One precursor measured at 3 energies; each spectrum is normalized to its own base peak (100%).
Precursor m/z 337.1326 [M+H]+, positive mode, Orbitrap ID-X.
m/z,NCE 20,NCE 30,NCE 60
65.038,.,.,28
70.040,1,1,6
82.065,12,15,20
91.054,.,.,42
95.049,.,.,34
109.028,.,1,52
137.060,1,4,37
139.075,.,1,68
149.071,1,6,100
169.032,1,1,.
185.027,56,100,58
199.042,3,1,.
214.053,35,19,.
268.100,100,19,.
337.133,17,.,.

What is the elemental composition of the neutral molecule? C15H20N4O3S
2D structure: CCOc1ccc(S(=O)(=O)N2CCC(n3ccnn3)CC2)cc1
